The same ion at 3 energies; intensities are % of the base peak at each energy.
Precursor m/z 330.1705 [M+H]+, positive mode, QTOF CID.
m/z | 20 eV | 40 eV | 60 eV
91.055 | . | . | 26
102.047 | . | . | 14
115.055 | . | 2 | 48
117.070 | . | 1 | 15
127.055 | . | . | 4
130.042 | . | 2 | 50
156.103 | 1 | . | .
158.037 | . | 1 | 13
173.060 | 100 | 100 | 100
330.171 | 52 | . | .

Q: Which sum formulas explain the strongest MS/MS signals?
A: 173.060 C11H9O2+; 158.037 C10H6O2+; 130.042 C9H6O+; 117.070 C9H9+; 115.055 C9H7+; 102.047 C8H6+; 91.055 C7H7+
Q: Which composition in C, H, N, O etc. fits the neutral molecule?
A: C19H23NO4
Q: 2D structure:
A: CCc1ccc2occ(C(=O)N3CCC(CC(=O)OC)CC3)c2c1
Q: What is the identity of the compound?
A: methyl 2-[1-(5-ethyl-1-benzofuran-3-carbonyl)piperidin-4-yl]acetate
